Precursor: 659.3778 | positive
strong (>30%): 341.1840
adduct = [2M+Na]+
formula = C18H26N2O3
instrument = Bruker timsTOF Pro 2
collision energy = 40 eV
ccs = 254.4
